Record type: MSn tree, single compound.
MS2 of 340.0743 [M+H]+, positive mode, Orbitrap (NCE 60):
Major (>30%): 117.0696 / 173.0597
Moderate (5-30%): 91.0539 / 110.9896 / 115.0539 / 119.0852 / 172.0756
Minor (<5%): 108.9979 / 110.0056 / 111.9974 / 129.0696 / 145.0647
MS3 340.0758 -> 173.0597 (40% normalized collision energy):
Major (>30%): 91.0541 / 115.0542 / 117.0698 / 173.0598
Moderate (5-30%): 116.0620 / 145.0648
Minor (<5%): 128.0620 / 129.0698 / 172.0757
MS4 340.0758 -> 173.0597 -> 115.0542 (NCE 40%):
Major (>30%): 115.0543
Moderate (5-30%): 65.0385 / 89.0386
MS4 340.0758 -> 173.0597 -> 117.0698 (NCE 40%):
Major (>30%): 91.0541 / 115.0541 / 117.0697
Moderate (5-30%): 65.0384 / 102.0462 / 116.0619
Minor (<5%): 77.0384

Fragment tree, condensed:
C17H14N3O3S+ -(C6H5N3OS)-> C11H9O2+ -(C2H2O2)-> C9H7+
C17H14N3O3S+ -(C6H5N3OS)-> C11H9O2+ -(C2O2)-> C9H9+
- Elemental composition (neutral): C17H13N3O3S
- Structural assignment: c1(NC(=O)c2oc3cc(C)ccc3c2C)nonc1-c1cccs1
